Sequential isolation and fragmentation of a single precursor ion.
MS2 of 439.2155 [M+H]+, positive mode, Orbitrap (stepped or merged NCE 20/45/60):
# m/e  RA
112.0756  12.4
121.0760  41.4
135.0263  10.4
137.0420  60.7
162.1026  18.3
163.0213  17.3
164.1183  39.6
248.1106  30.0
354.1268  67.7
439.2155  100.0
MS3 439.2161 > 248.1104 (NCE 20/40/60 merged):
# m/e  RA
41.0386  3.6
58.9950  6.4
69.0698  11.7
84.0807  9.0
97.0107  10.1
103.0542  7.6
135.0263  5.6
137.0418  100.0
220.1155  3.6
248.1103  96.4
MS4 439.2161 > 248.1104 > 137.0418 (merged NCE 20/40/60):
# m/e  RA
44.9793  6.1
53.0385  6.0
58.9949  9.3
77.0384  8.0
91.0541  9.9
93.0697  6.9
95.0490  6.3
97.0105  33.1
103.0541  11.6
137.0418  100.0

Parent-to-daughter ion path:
C24H31N4O2S+ -(C10H13N3O)-> C14H18NOS+ -(C6H9NO)-> C8H9S+
Provide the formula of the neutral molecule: C24H30N4O2S
Propose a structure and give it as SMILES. O=C(c1cc2c(s1)CCC(C(=O)N1CCN(c3ccccn3)CC1)C2)N1CCCCC1
Identify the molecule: 1-[2-(PIPERIDINE-1-CARBONYL)-4,5,6,7-TETRAHYDRO-1-BENZOTHIOPHENE-5-CARBONYL]-4-(PYRIDIN-2-YL)PIPERAZINE
